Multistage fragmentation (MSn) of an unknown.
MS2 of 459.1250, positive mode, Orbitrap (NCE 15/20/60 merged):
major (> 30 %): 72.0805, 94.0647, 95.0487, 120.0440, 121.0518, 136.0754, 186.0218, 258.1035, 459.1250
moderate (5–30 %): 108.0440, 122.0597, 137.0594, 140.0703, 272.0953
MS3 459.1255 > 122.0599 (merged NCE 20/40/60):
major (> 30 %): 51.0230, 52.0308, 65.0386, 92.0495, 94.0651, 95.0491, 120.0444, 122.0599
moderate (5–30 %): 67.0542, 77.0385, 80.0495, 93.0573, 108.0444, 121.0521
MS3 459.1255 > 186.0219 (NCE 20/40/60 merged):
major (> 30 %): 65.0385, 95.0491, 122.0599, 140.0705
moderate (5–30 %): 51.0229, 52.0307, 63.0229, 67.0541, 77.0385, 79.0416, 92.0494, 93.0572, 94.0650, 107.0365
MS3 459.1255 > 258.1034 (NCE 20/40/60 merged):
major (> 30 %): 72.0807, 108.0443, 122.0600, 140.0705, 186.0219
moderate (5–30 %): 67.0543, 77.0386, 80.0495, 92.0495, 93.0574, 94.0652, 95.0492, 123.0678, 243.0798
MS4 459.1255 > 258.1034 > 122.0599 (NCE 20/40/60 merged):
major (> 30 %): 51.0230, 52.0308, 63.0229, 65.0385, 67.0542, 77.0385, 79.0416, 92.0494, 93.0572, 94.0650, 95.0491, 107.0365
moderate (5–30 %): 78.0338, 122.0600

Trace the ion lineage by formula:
C19H27N2O7S2+ -(C12H19NO6S2)-> C7H8NO+
C19H27N2O7S2+ -(C12H19NO4S)-> C7H8NO3S+
C19H27N2O7S2+ -(C8H9O4S)-> C11H18N2O3S+ -(C4H10NO2S)-> C7H8NO+
Adduct	[M+H]+
Formula	C19H26N2O7S2
Smiles	CCN(CC)S(=O)(=O)c1ccc(OC)c(NS(=O)(=O)c2cc(OC)ccc2OC)c1
